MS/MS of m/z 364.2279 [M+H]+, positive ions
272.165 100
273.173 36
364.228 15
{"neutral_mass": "363.2198", "formula": "C24H29NO2", "neutral_losses": "C7H8 (toluene) to 272.165", "class": "Organoheterocyclic compounds > Quinolines and derivatives > Benzoquinolines", "smiles": "CC1(C)CC(=O)C2=C(C1)NC1=C(C(=O)CC(C)(C)C1)C2Cc1ccccc1", "name": "9-Benzyl-3,3,6,6-tetramethyl-3,4,6,7,9,10-hexahydro-1,8(2H,5H)-acridinedione", "instrument": "Orbitrap ID-X", "collision_energy": "NCE 30"}
